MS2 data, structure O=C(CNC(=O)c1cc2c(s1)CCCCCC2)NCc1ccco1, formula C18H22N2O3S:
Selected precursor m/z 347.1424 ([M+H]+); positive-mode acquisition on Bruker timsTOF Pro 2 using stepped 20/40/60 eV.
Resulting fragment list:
S (>30%):
193.0690 [C11H13OS+]
M (5-30%):
81.0336 [C5H5O+] 125.0060 [C6H5OS+] 195.0664 250.0902 [C13H16NO2S+]
W (<5%):
91.0544
